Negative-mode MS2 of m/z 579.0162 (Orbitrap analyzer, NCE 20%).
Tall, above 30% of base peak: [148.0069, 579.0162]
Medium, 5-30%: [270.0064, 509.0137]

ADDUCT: [M-H]-
CANDIDATE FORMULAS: C38H12O3S2 (+1.2 ppm), C23H18Cl2F4N2O5S (-2.6 ppm), C34H12O8S (-3.1 ppm); 484 CHNOPSFCl formulas within 5 ppm
FORMULA: C23H18Cl2F4N2O5S
FRAGMENTS: 509.0137 C22H16Cl2FN2O5S-; 148.0069 C4H6NO3S-
SMILES: C12(CN(C(=O)CS(C)(=O)=O)C1)OCc1cc(C3=NOC(c4cc(Cl)c(F)c(Cl)c4)(C(F)(F)F)C3)ccc12
NAME: Sarolaner
